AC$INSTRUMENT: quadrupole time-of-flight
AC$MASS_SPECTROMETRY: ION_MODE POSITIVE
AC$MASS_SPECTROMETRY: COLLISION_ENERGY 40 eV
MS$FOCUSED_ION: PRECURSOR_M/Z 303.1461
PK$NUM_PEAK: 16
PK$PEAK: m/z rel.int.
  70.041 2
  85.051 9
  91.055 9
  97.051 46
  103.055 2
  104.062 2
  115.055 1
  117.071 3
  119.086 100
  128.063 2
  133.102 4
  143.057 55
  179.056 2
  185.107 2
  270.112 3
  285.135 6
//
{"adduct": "[M+H]+", "neutral_mass": "302.1379", "formula": "C15H18N4O3", "smiles": "n1cn(CC(=O)O)nc1NC(=O)CCc1ccc(C)cc1C"}
